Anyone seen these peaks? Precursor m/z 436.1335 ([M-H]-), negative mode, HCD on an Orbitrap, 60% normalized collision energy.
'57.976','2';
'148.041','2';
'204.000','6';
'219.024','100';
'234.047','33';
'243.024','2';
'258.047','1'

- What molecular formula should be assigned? C23H23N3O4S
- Which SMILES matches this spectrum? CCOc1ccccc1NC(=O)Cc1csc2nc(-c3ccc(OC)c(OC)c3)cn12
- What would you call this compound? 2-[6-(3,4-DIMETHOXYPHENYL)IMIDAZO[2,1-B][1,3]THIAZOL-3-YL]-N-(2-ETHOXYPHENYL)ACETAMIDE
